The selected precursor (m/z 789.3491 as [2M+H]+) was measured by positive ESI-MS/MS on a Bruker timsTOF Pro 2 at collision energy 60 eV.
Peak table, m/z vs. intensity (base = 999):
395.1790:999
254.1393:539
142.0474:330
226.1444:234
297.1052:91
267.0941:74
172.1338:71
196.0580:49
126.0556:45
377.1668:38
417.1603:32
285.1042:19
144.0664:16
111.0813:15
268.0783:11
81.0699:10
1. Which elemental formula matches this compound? C20H24F2N2O4
2. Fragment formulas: 267.0941 C13H13F2N2O2+, 172.1338 C9H18NO2+
3. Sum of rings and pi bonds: 9
4. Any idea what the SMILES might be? O=C(C1CC(=O)N(c2c(F)cccc2F)C1)N1CCOCC2(CCOCC2)C1
5. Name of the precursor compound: 1-(2,6-difluorophenyl)-4-{3,8-dioxa-11-azaspiro[5.6]dodecane-11-carbonyl}pyrrolidin-2-one
